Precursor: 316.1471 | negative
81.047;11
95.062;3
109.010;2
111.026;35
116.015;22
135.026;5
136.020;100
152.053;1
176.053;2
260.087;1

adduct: [M-H]-
candidate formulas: C17H20FN3O2 (+1.3 ppm), C14H24ClF4N (+3.3 ppm), C9H25ClFN7S (-6.6 ppm), C12H23N5O3S (+7.0 ppm), C13H16FN9 (+9.8 ppm); 29 CHNOPSFCl formulas within 10 ppm
formula: C17H20FN3O2
precursor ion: C17H19FN3O2-
fragments: 136.020 C7H3FNO-, 135.026 C8H4FO-, 111.026 C6H4FO-
smiles: Cc1cc(C(=O)NC2CC(C)(C)Oc3cc(F)ccc32)n(C)n1
instrument: Bruker timsTOF Pro 2
collision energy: 60 eV
ccs: 181.0
